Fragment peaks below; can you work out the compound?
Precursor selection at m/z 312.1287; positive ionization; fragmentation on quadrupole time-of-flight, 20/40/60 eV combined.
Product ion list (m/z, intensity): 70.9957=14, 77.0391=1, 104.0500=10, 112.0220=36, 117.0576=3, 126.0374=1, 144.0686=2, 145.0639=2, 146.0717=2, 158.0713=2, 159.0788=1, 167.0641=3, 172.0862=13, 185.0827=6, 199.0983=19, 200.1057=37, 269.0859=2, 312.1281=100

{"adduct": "[M+H]+", "neutral_mass": "311.1205", "precursor_ion": "C16H18N5S+", "fragments": "200.1057 C11H12N4+, 199.0983 C11H11N4+, 185.0827 C10H9N4+, 172.0862 C10H10N3+, 112.0220 C5H6NS+", "formula": "C16H17N5S", "rdbe": "11", "groups": "tertiary amine, benzene ring, thiazole", "smiles": "s1cc(CN2CCn3c(nnc3-c3ccccc3)C2)nc1C"}
